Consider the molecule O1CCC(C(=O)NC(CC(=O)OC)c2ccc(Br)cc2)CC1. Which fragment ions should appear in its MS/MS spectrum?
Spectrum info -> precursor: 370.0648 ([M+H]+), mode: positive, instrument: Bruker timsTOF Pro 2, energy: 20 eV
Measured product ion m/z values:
over 30%:
130.087,198.976,240.986
5 to 30%:
85.066,113.060,183.977,208.960,296.029,338.039,370.066
CCS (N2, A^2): 178.8
